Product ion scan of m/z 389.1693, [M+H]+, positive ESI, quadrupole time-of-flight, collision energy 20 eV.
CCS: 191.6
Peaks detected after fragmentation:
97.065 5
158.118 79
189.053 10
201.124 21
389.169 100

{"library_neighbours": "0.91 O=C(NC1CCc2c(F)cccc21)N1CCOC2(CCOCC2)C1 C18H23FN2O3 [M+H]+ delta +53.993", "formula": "C18H23F3N2O4", "fragments": "201.124 C9H17N2O3+, 189.053 C9H8F3O+, 158.118 C8H16NO2+, 97.065 C6H9O+", "groups": "urea, benzene ring, morpholine, trifluoromethyl", "smiles": "CC(NC(=O)N1CCOC2(CCOCC2)C1)c1ccc(OC(F)(F)F)cc1"}
